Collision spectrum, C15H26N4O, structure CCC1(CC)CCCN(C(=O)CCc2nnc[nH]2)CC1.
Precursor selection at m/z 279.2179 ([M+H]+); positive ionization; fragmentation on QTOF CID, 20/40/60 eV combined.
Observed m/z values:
HIGH (above 30% of base peak) at m/z 96.0563 [C4H6N3+]	124.0515 [C5H6N3O+]	156.1757 [C10H22N+]	279.2184 [C15H27N4O+].
CCS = 170.5
